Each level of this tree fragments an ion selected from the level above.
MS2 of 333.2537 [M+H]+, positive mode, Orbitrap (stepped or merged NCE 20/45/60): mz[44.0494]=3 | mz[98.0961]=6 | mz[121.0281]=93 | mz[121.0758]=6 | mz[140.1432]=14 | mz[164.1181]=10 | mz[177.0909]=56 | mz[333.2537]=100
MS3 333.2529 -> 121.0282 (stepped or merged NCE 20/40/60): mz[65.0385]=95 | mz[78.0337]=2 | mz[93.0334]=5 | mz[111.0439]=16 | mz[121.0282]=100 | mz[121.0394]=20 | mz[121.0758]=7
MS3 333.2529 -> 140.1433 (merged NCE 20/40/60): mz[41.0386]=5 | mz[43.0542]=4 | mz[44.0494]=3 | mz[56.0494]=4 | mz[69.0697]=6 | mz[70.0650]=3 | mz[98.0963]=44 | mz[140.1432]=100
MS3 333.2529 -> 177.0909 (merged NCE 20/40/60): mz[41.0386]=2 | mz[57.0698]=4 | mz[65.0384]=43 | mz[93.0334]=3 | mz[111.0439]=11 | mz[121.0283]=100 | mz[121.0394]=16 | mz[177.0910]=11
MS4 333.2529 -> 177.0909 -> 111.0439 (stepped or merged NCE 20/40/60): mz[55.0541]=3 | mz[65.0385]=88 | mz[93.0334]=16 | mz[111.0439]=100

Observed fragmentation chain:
C20H33N2O2+ -(C13H28N2)-> C7H5O2+
C20H33N2O2+ -(C11H15NO2)-> C9H18N+
C20H33N2O2+ -(C9H20N2)-> C11H13O2+
What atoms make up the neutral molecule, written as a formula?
C20H32N2O2
Elucidated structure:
CCCCOc1ccc(C(=O)NCC2CCN(C(C)C)CC2)cc1
